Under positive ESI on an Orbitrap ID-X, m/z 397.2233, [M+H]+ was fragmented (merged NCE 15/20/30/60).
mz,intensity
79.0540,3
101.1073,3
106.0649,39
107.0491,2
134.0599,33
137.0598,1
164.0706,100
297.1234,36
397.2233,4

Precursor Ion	C22H29N4O3+
Fragments	297.1234 C17H17N2O3+, 164.0706 C9H10NO2+, 134.0599 C8H8NO+, 106.0649 C7H8N+, 79.0540 C6H7+
Formula	C22H28N4O3
Rdbe	11
Smiles	Cc1ccc(NC(=O)NCC(c2ccc3c(c2)OCO3)N2CCN(C)CC2)cc1
